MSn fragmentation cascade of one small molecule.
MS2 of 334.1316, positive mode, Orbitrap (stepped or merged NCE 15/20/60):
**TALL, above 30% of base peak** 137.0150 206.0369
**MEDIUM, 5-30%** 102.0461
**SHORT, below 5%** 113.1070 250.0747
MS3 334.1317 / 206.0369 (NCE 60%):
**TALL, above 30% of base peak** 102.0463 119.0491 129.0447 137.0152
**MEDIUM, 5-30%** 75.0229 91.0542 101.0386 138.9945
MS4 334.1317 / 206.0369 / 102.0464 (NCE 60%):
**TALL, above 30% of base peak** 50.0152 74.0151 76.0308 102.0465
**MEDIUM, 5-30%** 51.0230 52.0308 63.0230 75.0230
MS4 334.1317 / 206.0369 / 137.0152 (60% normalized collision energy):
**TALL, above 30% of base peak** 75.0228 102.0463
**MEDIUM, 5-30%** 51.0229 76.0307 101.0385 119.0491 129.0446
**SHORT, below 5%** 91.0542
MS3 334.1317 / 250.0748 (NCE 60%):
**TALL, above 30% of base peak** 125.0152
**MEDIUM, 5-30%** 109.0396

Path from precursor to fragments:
C17H21ClN3O2+, minus C6H12N2O gives C11H9ClNO+
C17H21ClN3O2+, minus C5H8O gives C12H13ClN3O+
ADDUCT: [M+H]+
FORMULA: C17H20ClN3O2
SMILES: Cc1nc(CN2CC(=O)N(C)C(C)C2)oc1-c1ccc(Cl)cc1
NAME: 4-{[5-(4-chlorophenyl)-4-methyl-1,3-oxazol-2-yl]methyl}-1,6-dimethylpiperazin-2-one
